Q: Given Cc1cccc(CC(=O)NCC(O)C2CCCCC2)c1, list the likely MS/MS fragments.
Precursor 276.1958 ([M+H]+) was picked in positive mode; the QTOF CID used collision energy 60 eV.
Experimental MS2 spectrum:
strong (>30%): 105.070
medium (5-30%): 77.039 79.055 103.055
weak (<5%): 67.055 81.070 83.086
Ion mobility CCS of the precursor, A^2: 170.5
